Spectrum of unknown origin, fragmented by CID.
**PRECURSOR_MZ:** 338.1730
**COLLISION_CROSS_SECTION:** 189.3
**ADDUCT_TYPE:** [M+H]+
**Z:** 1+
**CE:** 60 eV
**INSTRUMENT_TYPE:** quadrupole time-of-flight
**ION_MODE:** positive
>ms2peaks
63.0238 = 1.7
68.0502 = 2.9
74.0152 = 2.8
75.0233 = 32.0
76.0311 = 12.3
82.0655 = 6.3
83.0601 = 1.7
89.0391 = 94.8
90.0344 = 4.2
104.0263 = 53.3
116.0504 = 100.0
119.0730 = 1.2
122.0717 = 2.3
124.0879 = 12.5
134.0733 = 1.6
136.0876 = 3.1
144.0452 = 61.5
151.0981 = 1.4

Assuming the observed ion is [M+H]+, M is 338.1730 - 1.0073 = 337.1657 Da.
formula_candidates=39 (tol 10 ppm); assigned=C17H19N7O; error=+1.8 ppm; rdbe=12
Annotated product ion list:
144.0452 C9H6NO+, loss of C8H14N6
124.0879 C6H10N3+, loss of C11H10N4O
116.0504 C8H6N+, loss of C9H14N6O
104.0263 C5H2N3+, loss of C12H18N4O
89.0391 C7H5+, loss of C10H15N7O
76.0311 C6H4+, loss of C11H16N7O
75.0233 C6H3+, loss of C11H17N7O
Portions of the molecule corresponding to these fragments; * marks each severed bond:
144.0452 *CN(C)C(=O)c1ccc(*)cc1
124.0879 *c1nnc(C2CC2)n1C
104.0263 *c1nnc(C2CC2)n1*
76.0311 *c1ccc(*)cc1
Here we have N-[(5-cyclopropyl-4-methyl-4H-1,2,4-triazol-3-yl)methyl]-N-methyl-4-(1H-1,2,3-triazol-1-yl)benzamide, C17H19N7O, whose SMILES is Cn1c(CN(C)C(=O)c2ccc(-n3ccnn3)cc2)nnc1C1CC1.
